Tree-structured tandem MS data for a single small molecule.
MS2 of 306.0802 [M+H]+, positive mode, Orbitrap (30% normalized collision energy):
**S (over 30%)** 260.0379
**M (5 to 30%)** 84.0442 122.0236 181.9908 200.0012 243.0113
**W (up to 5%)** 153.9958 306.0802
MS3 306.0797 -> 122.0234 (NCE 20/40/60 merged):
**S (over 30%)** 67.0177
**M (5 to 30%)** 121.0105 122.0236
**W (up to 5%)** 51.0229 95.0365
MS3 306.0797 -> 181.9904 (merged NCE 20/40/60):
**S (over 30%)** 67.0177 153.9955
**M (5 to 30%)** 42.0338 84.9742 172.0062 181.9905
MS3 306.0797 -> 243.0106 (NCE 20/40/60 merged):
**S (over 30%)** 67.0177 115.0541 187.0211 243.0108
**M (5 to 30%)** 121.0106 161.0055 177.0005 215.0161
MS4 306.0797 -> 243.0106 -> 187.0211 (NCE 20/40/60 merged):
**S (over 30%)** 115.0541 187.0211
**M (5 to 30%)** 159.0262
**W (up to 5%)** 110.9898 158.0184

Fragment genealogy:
C15H16NO4S+ -(C9H12O2S)-> C6H4NO2+
C15H16NO4S+ -(C8H12O)-> C7H4NO3S+
C15H16NO4S+ -(C2H9NO)-> C13H7O3S+ -(C2O2)-> C11H7OS+
1. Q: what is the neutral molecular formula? C15H15NO4S
2. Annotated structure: c1cccc(Sc2c(O)c(C(=O)OCC)c(C)[nH]c2=O)c1
